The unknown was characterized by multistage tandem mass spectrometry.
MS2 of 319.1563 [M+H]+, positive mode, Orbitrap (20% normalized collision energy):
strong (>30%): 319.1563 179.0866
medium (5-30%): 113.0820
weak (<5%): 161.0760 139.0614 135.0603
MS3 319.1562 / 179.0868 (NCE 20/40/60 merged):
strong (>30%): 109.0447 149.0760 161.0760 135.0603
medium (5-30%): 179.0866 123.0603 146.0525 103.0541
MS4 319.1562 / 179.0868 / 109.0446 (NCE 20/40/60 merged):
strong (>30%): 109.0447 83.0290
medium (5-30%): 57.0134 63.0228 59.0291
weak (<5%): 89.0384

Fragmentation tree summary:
C16H20FN4O2+, minus C5H8N4O gives C11H12FO+, minus C4H6O gives C7H6F+
Elemental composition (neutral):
C16H19FN4O2
SMILES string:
CCn1cnnc1NC(=O)C1(c2cccc(F)c2)CCOCC1
